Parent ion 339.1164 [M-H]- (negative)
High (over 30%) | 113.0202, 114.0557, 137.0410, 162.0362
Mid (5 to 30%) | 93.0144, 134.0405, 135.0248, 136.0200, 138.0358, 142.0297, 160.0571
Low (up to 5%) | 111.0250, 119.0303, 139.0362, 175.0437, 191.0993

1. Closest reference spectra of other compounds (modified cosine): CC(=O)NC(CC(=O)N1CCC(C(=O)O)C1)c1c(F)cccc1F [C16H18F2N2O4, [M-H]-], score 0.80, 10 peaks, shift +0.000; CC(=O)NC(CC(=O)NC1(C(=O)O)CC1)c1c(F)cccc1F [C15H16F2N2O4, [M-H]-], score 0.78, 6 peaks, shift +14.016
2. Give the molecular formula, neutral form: C16H18F2N2O4
3. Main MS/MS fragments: 162.0362 C9H5FNO-, 142.0297 C9H4NO-, 114.0557 C5H8NO2-, 113.0202 C6H3F2-, 93.0144 C6H2F-
4. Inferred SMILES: C(C(=O)N1CCC(C(=O)O)C1)C(NC(C)=O)c1ccc(F)cc1F
5. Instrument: Bruker timsTOF Pro 2
6. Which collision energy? 60 eV
7. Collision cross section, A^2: 174.5
